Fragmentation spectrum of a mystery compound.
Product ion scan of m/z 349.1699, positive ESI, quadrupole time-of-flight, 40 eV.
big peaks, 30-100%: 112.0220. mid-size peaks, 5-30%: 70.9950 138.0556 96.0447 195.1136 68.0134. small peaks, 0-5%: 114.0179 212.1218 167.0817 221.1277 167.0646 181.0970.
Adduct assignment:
[M+H]+
Deduce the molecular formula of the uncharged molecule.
C17H24N4O2S
SMILES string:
CCc1noc(C)c1C(=O)N1CCCN(Cc2csc(C)n2)CC1
